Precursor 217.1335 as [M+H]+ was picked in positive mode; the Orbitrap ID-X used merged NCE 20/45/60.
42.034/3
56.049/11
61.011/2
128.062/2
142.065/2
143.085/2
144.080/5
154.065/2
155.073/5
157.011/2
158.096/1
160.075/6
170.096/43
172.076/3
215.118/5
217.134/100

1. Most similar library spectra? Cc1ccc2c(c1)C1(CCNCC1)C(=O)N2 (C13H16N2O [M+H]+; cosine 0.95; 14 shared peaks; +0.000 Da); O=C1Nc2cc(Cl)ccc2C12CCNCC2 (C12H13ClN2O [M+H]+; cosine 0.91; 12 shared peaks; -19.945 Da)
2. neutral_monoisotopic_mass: 216.1263
3. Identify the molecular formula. C13H16N2O
4. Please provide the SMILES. Cc1ccc2c(c1)NC(=O)C21CCNCC1
5. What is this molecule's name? 6-Methylspiro[indoline-3,4'-piperidin]-2-one
